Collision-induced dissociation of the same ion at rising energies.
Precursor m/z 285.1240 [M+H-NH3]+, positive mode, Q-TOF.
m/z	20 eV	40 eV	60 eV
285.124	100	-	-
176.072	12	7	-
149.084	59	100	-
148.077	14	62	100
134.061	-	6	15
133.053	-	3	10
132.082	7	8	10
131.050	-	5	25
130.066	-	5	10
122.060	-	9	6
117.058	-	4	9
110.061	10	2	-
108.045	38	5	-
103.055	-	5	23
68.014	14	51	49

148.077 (C9H10NO+) becomes the base peak at high energy, while 285.124 (C16H17N2O3+) holds that role at low energy.
- Exercise: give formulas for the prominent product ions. 176.072 C10H10NO2+, 149.084 C9H11NO+, 148.077 C9H10NO+, 134.061 C8H8NO+, 132.082 C9H10N+, 131.050 C9H7O+, 130.066 C9H8N+, 108.045 C6H6NO+
- Elemental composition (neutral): C16H19N3O3
- In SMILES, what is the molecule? CC(C)(N)c1cc(C(=O)N2CCCc3cccc(O)c32)on1
